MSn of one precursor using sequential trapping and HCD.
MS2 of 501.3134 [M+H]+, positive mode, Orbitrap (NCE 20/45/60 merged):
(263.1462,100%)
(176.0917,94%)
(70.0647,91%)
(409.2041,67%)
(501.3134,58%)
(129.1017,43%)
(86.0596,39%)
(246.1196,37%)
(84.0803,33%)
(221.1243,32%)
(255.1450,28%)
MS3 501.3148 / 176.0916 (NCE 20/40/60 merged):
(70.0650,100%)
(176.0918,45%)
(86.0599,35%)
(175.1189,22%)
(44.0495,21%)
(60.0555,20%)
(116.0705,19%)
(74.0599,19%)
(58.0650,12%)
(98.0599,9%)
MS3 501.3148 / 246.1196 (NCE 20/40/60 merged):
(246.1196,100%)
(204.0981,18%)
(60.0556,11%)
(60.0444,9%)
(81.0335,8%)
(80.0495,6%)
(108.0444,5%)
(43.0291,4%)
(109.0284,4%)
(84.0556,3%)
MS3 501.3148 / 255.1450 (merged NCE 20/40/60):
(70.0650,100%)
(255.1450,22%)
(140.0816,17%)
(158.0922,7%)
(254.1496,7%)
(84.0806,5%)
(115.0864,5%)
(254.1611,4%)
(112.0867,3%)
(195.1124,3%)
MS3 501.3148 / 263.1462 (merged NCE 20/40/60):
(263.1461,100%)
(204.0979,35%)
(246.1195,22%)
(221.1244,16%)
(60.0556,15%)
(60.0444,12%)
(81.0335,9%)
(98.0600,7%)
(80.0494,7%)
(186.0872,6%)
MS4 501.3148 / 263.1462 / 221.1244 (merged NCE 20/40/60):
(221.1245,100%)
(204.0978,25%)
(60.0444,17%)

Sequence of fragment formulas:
C21H41N8O6+, minus C10H22N4O3 gives C11H19N4O3+
- Molecular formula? C21H40N8O6
- What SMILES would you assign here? C(=O)(O)C(CCCN=C(N)N)NC(=O)C1CCCN1C(=O)C(CCCCN)NC(=O)C(N)C(C)O
- State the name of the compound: Tuftsin
